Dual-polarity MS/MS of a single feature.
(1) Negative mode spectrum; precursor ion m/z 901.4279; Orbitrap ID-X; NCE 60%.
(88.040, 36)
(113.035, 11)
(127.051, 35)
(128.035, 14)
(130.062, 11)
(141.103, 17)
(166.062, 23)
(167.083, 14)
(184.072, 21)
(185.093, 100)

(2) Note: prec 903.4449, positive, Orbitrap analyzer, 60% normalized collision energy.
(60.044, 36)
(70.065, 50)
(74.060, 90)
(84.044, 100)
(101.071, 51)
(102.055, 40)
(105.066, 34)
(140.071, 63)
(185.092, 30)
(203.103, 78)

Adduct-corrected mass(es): 902.4352 from 901.4279 as [M-H]-, 902.4376 from 903.4449 as [M+H]+.
FORMULA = C37H62N10O16
FRAGMENTS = from the [M+H]+ precursor, 203.103 C8H15N2O4+, 140.071 C7H10NO2+, 101.071 C4H9N2O+, 84.044 C4H6NO+, 74.060 C3H8NO+
SMILES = CC(NC(=O)C1CCCN1C(=O)C(C)NC(=O)C(NC(=O)C(CCC(N)=O)NC(=O)C(CO)NC(=O)C(NC(=O)C(CCC(=O)O)NC(=O)C(N)C(C)O)C(C)O)C(C)C)C(=O)O
NAME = Rhodopsin Epitope Tag
